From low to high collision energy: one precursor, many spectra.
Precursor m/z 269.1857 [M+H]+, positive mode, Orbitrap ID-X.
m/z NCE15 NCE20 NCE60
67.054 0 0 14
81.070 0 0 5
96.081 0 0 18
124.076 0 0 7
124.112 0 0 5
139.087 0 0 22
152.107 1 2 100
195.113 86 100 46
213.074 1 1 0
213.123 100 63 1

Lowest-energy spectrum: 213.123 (C10H17N2O3+) on top. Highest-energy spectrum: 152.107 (C9H14NO+) on top.
Composition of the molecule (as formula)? C14H24N2O3. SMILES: O(C(=O)N1CCC2(CCCNC2=O)CC1)C(C)(C)C.
